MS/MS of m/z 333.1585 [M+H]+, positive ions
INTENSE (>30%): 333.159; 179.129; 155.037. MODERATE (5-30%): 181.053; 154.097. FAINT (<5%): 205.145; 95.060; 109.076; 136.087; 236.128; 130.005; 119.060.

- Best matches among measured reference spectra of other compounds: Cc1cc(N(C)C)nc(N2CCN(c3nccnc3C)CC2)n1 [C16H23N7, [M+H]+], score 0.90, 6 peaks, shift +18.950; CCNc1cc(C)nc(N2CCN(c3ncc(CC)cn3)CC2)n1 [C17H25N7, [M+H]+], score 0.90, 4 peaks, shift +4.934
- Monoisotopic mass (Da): 332.1516
- Candidate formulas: C14H17FN8O (+0.9 ppm), C16H21ClN6 (-1.2 ppm), C11H18F2N8O2 (-2.6 ppm), C14H25N2O5P (+3.4 ppm); 25 CHNOPSFCl formulas within 5 ppm
- Which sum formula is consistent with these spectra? C16H21ClN6
- SMILES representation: Cc1cc(N(C)C)nc(N2CCN(c3ccc(Cl)cn3)CC2)n1
- Instrument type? Orbitrap ID-X
- Energy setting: merged NCE 20/45/60
